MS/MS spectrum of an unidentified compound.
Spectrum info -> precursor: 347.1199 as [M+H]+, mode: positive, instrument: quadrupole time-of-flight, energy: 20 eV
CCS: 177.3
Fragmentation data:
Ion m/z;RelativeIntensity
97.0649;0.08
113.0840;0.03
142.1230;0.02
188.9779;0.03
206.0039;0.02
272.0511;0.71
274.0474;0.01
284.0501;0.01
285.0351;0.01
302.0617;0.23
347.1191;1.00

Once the [M+H]+ adduct is accounted for, M = 347.1199 - 1.0073 = 346.1126 Da.
Mass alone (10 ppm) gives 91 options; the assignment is C15H23ClN2O3S, error +2.4 ppm, RDBE 5.
Fragments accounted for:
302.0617 C13H17ClNO3S+, loss of dimethylamine or ethylamine (C2H7N)
272.0511 C12H15ClNO2S+, loss of C3H9NO
188.9779 C7H6ClO2S+, loss of C8H18N2O
113.0840 C6H11NO+, loss of C9H13ClNO2S
97.0649 C6H9O+, loss of C9H15ClN2O2S
Solution: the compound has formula C15H23ClN2O3S and SMILES Cc1ccc(S(=O)(=O)NCC2(N(C)C)CCOCC2)c(Cl)c1.
